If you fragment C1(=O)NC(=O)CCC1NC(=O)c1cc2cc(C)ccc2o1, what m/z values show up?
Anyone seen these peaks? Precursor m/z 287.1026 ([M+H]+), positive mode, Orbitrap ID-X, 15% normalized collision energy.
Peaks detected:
84.0442 12 C4H6NO+
159.0440 65 C10H7O2+
176.0707 100 C10H10NO2+
242.0818 4 C14H12NO3+
259.1076 3 C14H15N2O3+
269.0924 3 C15H13N2O3+
287.1031 14 C15H15N2O4+
